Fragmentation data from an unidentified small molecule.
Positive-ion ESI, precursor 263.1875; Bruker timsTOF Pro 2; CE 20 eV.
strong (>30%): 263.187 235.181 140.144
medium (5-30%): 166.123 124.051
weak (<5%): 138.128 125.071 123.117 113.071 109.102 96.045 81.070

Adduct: [M+H]+
Formula: C14H22N4O
Smiles: CC1(C)CN(C(=O)CCc2c[nH]nn2)C2CCCC21
Name: rac-1-[(3aR,6aR)-3,3-dimethyl-octahydrocyclopenta[b]pyrrol-1-yl]-3-(1H-1,2,3-triazol-4-yl)propan-1-one
